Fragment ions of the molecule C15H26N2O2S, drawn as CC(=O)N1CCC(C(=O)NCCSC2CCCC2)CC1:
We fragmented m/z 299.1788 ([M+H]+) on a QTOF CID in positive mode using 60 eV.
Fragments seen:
mz[67.055] = 7, mz[68.050] = 7, mz[77.039] = 14, mz[82.065] = 7, mz[84.081] = 100, mz[94.065] = 71, mz[110.084] = 7, mz[112.076] = 77
CCS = 171.0
